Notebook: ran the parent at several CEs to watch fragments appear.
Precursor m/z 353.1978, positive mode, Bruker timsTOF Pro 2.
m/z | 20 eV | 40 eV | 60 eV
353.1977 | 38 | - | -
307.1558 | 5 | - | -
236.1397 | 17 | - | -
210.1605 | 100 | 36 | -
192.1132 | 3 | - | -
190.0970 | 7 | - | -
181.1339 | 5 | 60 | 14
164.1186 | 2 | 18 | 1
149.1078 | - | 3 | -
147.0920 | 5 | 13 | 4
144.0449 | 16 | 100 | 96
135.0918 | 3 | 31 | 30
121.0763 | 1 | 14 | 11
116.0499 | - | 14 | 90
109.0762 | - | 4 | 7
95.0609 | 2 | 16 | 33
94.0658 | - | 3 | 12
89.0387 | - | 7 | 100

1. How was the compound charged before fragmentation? [M+H]+
2. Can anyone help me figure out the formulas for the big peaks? 236.1397 C12H18N3O2+; 210.1605 C11H20N3O+; 181.1339 C10H17N2O+; 164.1186 C9H14N3+; 147.0920 C9H11N2+; 144.0449 C9H6NO+; 135.0918 C8H11N2+; 121.0763 C7H9N2+
3. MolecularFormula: C20H24N4O2
4. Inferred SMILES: CCOCC1CN(C(=O)c2cc3ccccc3[nH]2)CC1c1cnn(C)c1
